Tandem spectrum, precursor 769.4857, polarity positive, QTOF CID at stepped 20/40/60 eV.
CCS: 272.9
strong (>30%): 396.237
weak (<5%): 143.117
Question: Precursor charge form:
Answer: [2M+Na]+
Question: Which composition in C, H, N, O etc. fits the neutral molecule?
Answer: C20H31N5O2
Question: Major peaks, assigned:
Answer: 396.237 C20H31N5NaO2+
Question: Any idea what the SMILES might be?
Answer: C1CCC(C(=O)NC)CN1C(=O)NCC1CCN(Cc2ccncc2)CC1
